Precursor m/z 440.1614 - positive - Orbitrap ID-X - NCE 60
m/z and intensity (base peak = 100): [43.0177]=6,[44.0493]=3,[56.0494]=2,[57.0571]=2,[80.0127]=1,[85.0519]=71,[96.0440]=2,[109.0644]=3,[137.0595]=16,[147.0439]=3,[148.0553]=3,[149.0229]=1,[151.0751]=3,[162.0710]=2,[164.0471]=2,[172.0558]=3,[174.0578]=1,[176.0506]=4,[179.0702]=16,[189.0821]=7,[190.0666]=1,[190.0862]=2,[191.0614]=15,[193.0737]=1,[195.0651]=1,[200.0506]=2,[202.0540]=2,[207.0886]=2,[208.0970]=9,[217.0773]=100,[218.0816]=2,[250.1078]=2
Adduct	[M+H]+
Formula	C23H22FN3O5
Smiles	COc1cc(C(C)=O)ccc1OCC(=O)NCCn1nc(-c2ccc(F)cc2)ccc1=O
